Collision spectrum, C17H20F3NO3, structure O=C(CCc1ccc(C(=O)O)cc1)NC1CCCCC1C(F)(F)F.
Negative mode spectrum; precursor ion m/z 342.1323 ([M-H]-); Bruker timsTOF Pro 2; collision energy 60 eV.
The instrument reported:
strong (>30%): 146.0614 [C9H8NO-] 77.0392 [C6H5-]
medium (5-30%): 106.0648 [C7H8N-] 130.0677 129.0521 [C7H7F2-] 132.0440 218.0983 128.0529 103.0552 [C8H7-] 92.0515 144.0448 [C9H6NO-]
weak (<5%): 238.1257
CCS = 178.7
